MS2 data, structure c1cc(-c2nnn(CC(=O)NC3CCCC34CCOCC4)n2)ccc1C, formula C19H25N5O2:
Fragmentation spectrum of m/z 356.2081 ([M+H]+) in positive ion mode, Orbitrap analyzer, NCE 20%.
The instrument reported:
high (over 30%) | 190.097
mid (5 to 30%) | 328.202; 163.087; 162.103; 139.112; 133.076; 121.101; 95.085
low (up to 5%) | 145.076; 135.055; 93.070
